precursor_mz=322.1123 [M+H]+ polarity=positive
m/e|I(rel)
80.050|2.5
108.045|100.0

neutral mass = 321.1044
candidate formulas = C17H15N5S (+0.6 ppm), C9H16F5N5S (+1.1 ppm), C16H17ClFN3O (+1.9 ppm), C16H19NO4S (+4.8 ppm), C12H23Cl2F2NO2 (-7.4 ppm); 50 CHNOPSFCl formulas within 10 ppm
formula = C16H17ClFN3O
rdbe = 9
groups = amide; aniline nitrogen; benzene ring; pyrrolidine; aryl fluoride; aryl chloride
smiles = c1(N2CCC(NC(=O)c3cc[nH]c3C)C2)ccc(F)c(Cl)c1
instrument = Bruker timsTOF Pro 2
collision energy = 40 eV
ccs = 176.0
